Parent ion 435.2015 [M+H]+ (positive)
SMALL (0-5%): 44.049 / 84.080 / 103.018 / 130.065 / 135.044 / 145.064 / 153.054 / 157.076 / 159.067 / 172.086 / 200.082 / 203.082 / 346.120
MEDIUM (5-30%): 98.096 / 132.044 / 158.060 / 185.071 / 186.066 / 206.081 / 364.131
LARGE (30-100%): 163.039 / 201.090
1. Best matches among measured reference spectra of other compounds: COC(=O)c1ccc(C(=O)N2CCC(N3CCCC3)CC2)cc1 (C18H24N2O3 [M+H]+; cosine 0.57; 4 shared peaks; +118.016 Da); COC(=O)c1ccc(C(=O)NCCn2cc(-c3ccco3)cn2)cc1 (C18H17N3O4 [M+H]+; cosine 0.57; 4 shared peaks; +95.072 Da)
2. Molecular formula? C24H26N4O4
3. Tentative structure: COC(=O)c1ccc(C(=O)NCc2nn(CCN3CCCC3)c(=O)c3ccccc23)cc1
4. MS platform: Orbitrap ID-X
5. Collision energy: 60% (normalized)
